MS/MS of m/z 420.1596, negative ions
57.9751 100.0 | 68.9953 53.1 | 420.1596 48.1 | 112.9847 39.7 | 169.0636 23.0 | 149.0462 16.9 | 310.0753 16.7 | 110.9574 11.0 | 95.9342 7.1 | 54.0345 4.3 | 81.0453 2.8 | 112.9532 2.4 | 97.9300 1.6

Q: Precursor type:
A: [M-H]-
Q: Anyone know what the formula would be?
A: C21H23N7OS
Q: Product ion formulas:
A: 310.0753 C15H12N5OS-, 54.0345 C3H4N-
Q: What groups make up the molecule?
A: amide; benzene ring; piperidine; imidazole; pyrazole
Q: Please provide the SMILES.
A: Cc1cccc(-c2nc3sc(N4CCCCC4)nn3c2NC(=O)c2ccnn2C)c1
Q: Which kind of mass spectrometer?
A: Orbitrap ID-X, MSn scans merged into one pseudo-MS2
Q: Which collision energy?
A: stepped or merged NCE 20/40/45/60
